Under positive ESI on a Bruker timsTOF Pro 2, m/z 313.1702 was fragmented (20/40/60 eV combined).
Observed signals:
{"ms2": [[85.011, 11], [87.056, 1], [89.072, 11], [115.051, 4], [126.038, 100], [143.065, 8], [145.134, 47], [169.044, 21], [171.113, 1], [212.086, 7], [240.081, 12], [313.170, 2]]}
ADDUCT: [M+H]+
NEUTRAL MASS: 312.1620
PRECURSOR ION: C14H25N4O2S+
FRAGMENTS: 169.044 C7H9N2OS+, 145.134 C7H17N2O+, 126.038 C6H8NS+
FORMULA: C14H24N4O2S
RDBE: 5
GROUPS: amide; urea; thiazole
SMILES: Cc1nc(C(C)NC(=O)NC(C)C(=O)NC(C)(C)C)cs1
NAME: N-tert-butyl-2-({[1-(2-methyl-1,3-thiazol-4-yl)ethyl]carbamoyl}amino)propanamide
